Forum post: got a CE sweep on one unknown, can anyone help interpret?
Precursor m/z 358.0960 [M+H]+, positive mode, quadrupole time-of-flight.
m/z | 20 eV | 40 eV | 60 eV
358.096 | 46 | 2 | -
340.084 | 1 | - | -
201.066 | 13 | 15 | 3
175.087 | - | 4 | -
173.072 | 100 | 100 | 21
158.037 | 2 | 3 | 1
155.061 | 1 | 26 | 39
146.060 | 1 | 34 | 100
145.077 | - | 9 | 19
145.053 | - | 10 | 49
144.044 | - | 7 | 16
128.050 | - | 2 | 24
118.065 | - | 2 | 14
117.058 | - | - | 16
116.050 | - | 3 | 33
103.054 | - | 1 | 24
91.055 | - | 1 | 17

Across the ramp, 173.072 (C10H9N2O+) is the base peak at the low end and 146.060 (C9H8NO+) at the high end.
FRAGMENTS	201.066 C11H9N2O2+, 173.072 C10H9N2O+, 146.060 C9H8NO+, 145.077 C9H9N2+, 144.044 C9H6NO+, 118.065 C8H8N+, 117.058 C8H7N+, 116.050 C8H6N+
FORMULA	C18H16ClN3O3
NAME	N-(4-chloro-3-methoxyphenyl)-2-(3-methyl-4-oxo-3,4-dihydrophthalazin-1-yl)acetamide
SMILES	COc1cc(NC(=O)Cc2nn(C)c(=O)c3ccccc23)ccc1Cl
